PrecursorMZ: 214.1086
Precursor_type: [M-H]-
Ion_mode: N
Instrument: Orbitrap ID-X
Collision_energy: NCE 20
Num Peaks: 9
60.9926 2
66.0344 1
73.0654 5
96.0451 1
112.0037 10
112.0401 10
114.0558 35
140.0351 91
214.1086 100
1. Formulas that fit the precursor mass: C10H17NO4 (+0.6 ppm)
2. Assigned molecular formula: C10H17NO4
3. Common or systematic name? N-Boc-D-proline
4. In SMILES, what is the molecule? CC(C)(C)OC(=O)N1CCCC1C(=O)O
